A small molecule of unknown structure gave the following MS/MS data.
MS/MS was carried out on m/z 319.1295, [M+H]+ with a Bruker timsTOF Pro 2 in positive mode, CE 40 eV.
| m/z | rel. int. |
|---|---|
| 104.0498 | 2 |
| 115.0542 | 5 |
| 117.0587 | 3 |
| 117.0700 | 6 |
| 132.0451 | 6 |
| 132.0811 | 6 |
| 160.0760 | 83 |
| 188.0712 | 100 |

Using [M+H]+, the arithmetic 319.1295 - 1.0073 gives 318.1222 Da for M.
56 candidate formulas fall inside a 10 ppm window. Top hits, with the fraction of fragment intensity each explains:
C9H18N8O3S -0.1 ppm, 100%
C16H18N2O5 +2.0 ppm, 100%
C17H14N6O -2.2 ppm, 100%
C9H16ClFN10 -3.1 ppm, 100%
C10H19N6O4P +5.3 ppm, 100%
Coverage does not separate C16H18N2O5 from C17H14N6O; the formula is C16H18N2O5 (+2.0 ppm, RDBE 9).
Main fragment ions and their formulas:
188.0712 C11H10NO2+, loss of C5H9NO3
160.0760 C10H10NO+, loss of C6H9NO4
132.0811 C9H10N+, loss of C7H9NO5
132.0451 C8H6NO+, loss of C8H13NO4
117.0700 C9H9+, loss of C7H10N2O5
115.0542 C9H7+, loss of C7H12N2O5
Substructure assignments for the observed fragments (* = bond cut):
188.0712 *C(=O)c1cccc(N2CCCC2=O)c1
160.0760 *c1cccc(N2CCCC2=O)c1
Answer: 4-[3-(2-oxopyrrolidin-1-yl)benzoyl]morpholine-2-carboxylic acid; C16H18N2O5; O=C(O)C1CN(C(=O)c2cccc(N3CCCC3=O)c2)CCO1
